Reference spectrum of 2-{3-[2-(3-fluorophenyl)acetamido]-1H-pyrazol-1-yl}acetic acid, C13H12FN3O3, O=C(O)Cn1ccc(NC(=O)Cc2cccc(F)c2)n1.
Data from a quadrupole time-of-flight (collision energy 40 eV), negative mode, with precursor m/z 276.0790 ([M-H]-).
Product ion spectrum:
over 30%: 109.045 [C7H6F-]
5 to 30%: 135.024
up to 5%: 152.046 [C6H6N3O2-]
